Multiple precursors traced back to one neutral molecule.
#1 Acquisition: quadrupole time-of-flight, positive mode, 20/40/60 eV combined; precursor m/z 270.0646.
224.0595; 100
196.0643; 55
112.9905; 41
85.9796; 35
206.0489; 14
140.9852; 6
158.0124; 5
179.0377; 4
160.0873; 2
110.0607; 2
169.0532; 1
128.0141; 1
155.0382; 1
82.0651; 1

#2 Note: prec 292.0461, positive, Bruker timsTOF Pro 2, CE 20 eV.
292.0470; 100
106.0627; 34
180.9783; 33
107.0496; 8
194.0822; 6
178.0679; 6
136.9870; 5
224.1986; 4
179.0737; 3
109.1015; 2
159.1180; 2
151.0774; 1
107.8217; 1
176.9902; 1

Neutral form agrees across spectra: 269.0573 from 270.0646 as [M+H]+, 269.0569 from 292.0461 as [M+Na]+.
Formula: C11H12ClN3O3
Fragments: from the [M+H]+ precursor, 224.0595 C10H11ClN3O+, 206.0489 C10H9ClN3+, 196.0643 C9H11ClN3+, 140.9852 C5H2ClN2O+, 112.9905 C4H2ClN2+
Smiles: O=C(NC1(C(=O)O)CCCC1)c1ncncc1Cl
Name: 1-(5-chloropyrimidine-4-amido)cyclopentane-1-carboxylic acid
